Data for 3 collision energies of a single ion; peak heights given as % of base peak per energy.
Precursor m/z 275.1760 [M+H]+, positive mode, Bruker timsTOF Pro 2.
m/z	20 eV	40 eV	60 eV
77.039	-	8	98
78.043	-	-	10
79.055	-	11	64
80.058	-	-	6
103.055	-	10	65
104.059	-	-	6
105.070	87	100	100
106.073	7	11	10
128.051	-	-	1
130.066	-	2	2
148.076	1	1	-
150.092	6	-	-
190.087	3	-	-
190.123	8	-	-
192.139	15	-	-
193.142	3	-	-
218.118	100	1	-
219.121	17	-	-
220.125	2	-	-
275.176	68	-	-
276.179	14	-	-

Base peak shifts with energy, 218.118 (C13H16NO2+) first, then 105.070 (C8H9+) at the top of the ramp.
FORMULA	C16H22N2O2
SMILES	O=C(NC1CC1)N(CCc1ccccc1)C1CCOC1
